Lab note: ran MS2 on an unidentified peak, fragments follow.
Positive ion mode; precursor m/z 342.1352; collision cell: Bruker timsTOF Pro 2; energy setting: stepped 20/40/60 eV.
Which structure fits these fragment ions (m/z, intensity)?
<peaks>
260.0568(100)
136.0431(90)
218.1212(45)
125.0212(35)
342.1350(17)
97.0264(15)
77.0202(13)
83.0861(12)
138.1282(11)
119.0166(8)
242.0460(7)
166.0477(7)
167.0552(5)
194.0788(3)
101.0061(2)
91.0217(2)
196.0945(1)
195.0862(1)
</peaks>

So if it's [M+H]+, the molecule itself is 342.1352 - 1.0073 = 341.1279 Da.
58 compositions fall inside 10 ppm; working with C14H22F3NO3S (+2.0 ppm; RDBE 3).
Given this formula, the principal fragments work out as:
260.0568 C8H13F3NO3S+, loss of C6H10
218.1212 C10H20NO2S+, loss of C4H3F3O
136.0431 C4H10NO2S+, loss of C10H13F3O
125.0212 C4H4F3O+, loss of C10H19NO2S
97.0264 C3H4F3+, loss of C11H19NO3S
83.0861 C6H11+, loss of C8H12F3NO3S
77.0202 C3H3F2+, loss of C11H20FNO3S
Portions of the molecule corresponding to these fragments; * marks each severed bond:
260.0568 *N(C(=O)CCC(F)(F)F)C1CCS(=O)(=O)C1
218.1212 *N(C1CCCCC1)C1CCS(=O)(=O)C1
136.0431 *N(*)C1CCS(=O)(=O)C1
125.0212 *C(=O)CCC(F)(F)F
Spectrum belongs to N-cyclohexyl-N-(1,1-dioxo-1lambda6-thiolan-3-yl)-4,4,4-trifluorobutanamide (C14H22F3NO3S); structure given as O=C(CCC(F)(F)F)N(C1CCCCC1)C1CCS(=O)(=O)C1.
